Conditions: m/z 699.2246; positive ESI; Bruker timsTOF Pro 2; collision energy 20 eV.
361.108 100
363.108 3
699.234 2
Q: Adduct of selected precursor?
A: [2M+Na]+
Q: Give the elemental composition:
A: C18H15FN4O2
Q: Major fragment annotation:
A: 361.108 C18H15FN4NaO2+
